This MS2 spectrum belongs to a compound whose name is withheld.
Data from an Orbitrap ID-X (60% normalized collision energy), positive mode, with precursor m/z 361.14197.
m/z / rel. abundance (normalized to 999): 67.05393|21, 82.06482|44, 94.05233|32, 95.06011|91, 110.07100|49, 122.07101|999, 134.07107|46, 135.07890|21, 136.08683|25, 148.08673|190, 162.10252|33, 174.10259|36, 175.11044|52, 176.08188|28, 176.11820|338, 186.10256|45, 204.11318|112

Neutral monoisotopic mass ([M+H]+): 361.14197 - 1.0073 = 360.1347 Da
There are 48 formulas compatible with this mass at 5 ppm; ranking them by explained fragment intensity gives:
C16H17FN6O3 +0.2 ppm, 100%
C17H21N4O3P -1.2 ppm, 100%
C18H21ClN4O2 -1.7 ppm, 100%
C13H18F2N6O4 -3.0 ppm, 100%
C19H16N6O2 +3.4 ppm, 100%
Fragment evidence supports C18H21ClN4O2 and C19H16N6O2 equally; accepted formula C18H21ClN4O2 at -1.7 ppm with RDBE 10.
Given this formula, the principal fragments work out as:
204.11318 C11H14N3O+, loss of C7H8ClNO
176.11820 C10H14N3+, loss of C8H8ClNO2
175.11044 C10H13N3+, loss of C8H9ClNO2
148.08673 C8H10N3+, loss of C10H12ClNO2
122.07101 C6H8N3+, loss of C12H14ClNO2
110.07100 C5H8N3+, loss of C13H14ClNO2
95.06011 C5H7N2+, loss of C13H15ClN2O2
Cleaved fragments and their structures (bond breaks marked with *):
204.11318 *C(=O)C1CCN(c2ccc(C)nn2)CC1
176.11820 *C1CCN(c2ccc(C)nn2)CC1
175.11044 *C1CCN(c2ccc(C)nn2)CC1
110.07100 *N(*)c1ccc(C)nn1
Final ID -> COc1ccc(Cl)cc1NC(=O)C1CCN(c2ccc(C)nn2)CC1 | C18H21ClN4O2
